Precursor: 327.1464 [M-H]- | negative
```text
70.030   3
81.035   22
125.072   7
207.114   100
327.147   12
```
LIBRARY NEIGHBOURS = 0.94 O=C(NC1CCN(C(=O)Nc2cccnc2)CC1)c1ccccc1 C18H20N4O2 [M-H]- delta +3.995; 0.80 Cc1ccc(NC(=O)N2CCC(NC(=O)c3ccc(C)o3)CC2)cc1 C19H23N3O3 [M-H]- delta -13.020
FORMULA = C17H20N4O3
RDBE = 10
SMILES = Cc1ccc(C(=O)NC2CCN(C(=O)Nc3ccncc3)CC2)o1
INSTRUMENT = Bruker timsTOF Pro 2
COLLISION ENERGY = stepped 20/40/60 eV
CCS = 181.6
